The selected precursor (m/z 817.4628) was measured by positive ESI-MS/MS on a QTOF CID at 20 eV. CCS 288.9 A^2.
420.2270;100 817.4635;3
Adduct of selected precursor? [2M+Na]+. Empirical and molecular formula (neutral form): C23H31N3O3.
